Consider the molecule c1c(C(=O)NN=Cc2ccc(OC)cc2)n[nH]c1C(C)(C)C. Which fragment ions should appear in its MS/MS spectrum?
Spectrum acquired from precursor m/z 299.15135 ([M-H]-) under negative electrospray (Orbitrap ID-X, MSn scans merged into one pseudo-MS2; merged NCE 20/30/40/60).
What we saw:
data = [(299.15050,999),(166.09806,966),(41.99823,614),(118.02930,531),(123.09256,239),(65.01407,151),(40.01908,51),(150.07917,51),(138.07958,39),(107.06140,28),(123.05598,26),(81.04565,23)]
